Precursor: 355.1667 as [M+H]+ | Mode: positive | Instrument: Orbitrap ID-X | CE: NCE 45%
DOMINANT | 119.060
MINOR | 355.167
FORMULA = C21H18N6
SMILES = Nc1ccc(-c2nc(-c3ccc(N)cc3)nc(-c3ccc(N)cc3)n2)cc1
